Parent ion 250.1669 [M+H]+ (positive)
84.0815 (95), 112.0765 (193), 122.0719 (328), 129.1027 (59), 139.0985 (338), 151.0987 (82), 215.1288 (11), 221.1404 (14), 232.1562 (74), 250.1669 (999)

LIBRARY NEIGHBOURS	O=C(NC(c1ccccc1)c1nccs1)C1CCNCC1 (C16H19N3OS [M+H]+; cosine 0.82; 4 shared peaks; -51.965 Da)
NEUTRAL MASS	249.1590
FORMULA	C12H19N5O
GROUPS	amide; tertiary amine; pyrrolidine
SMILES	CN(C)CC1CCN(c2ccc(C(N)=O)nn2)C1
INSTRUMENT	Bruker timsTOF Pro 2
COLLISION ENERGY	20 eV
CCS	161.7
